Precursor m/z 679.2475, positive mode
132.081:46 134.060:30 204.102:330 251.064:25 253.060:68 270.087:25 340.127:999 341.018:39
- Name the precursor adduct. [2M+H]+
- Anyone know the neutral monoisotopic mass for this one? 339.1195
- Neutral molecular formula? C16H16F3N3O2
- Determine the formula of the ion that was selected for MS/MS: C32H33F6N6O4+
- What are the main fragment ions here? 340.127 C16H17F3N3O2+, 204.102 C12H14NO2+, 132.081 C9H10N+
- What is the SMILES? c1cc(C(F)(F)F)nn1Cc1ccc(C(=O)NC2CC(O)C2)cc1
- Exam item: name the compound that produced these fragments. N-[(1r,3r)-3-hydroxycyclobutyl]-4-{[3-(trifluoromethyl)-1H-pyrazol-1-yl]methyl}benzamide
- Which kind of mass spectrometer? Bruker timsTOF Pro 2
- CE: 40 eV
- Collision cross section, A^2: 240.5
